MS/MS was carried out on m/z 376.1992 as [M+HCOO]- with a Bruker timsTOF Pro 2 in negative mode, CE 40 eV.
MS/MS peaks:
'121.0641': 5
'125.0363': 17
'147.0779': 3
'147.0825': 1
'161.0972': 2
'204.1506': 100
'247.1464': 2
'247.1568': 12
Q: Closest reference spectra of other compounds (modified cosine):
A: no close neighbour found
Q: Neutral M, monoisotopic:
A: 331.2008
Q: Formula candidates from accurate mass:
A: C9H27ClFN9O (-0.3 ppm), C17H25N5O2 (+0.5 ppm), C14H29ClF3N3 (+2.4 ppm), C14H26FN5O3 (-2.9 ppm); 16 CHNOPSFCl formulas within 10 ppm
Q: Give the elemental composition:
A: C17H25N5O2
Q: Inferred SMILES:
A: Cc1cc(NC(=O)NC2CNC(=O)C2)cnc1N1CCCCC1C
